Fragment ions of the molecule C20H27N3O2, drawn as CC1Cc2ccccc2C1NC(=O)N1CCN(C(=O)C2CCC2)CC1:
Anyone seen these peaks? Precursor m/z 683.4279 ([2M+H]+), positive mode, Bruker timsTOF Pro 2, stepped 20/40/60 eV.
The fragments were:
TALL (> 30 %): [131.086 [C10H11+]; 212.141 [C10H18N3O2+]]
MEDIUM (5–30 %): [130.097 [C5H12N3O+]; 169.134 [C9H17N2O+]]
SHORT (≤ 5 %): [87.091 [C4H11N2+]; 113.072 [C5H9N2O+]; 195.115 [C10H15N2O2+]]
Collision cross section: 267.9
